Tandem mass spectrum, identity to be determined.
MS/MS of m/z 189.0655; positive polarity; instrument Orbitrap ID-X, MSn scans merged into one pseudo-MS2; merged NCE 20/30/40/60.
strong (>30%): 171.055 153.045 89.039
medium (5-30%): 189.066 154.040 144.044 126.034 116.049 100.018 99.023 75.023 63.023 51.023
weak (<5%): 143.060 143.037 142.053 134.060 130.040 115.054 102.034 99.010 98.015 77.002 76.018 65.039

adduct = [M+H]+
neutral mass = 188.0586
precursor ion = C10H9N2O2+
fragments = 171.055 C10H7N2O+; 153.045 C10H5N2+; 126.034 C9H4N+; 89.039 C7H5+; 75.023 C6H3+
neutral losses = H2O (water) to 171.055, H4O2 (two waters) to 153.045
formula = C10H8N2O2
rdbe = 8
groups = carboxylic acid; benzene ring; pyrazole
smiles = O=C(O)c1ccccc1-c1cn[nH]c1
name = 2-(1H-pyrazol-4-yl)benzoic acid
